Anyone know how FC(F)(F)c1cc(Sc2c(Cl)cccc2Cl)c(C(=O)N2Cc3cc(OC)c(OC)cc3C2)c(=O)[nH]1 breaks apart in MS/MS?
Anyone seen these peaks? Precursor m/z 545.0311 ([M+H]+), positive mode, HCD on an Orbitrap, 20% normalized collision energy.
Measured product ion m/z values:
strong (>30%): 180.1021
medium (5-30%): 181.0862 365.9366
weak (<5%): 178.0866 383.9473 545.0306
